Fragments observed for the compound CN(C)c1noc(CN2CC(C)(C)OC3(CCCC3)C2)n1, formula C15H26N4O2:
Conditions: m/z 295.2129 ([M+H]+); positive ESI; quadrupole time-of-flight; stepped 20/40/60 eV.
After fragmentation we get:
182.1546 <100> (C11H20NO+)
197.1403 <36> (C9H17N4O+)
84.0816 <15> (C5H10N+)
295.2136 <14> (C15H27N4O2+)
81.0707 <11> (C6H9+)
223.1561 <10> (C11H19N4O+)
152.1438 <9> (C10H18N+)
98.0971 <8> (C6H12N+)
110.0971 <7> (C7H12N+)
79.0550 <6> (C6H7+)
277.2030 <6> (C15H25N4O+)
164.1441 <5> (C11H18N+)
72.0817 <3> (C4H10N+)
82.0677 <2>
77.0394 <2> (C6H5+)
CCS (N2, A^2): 172.4
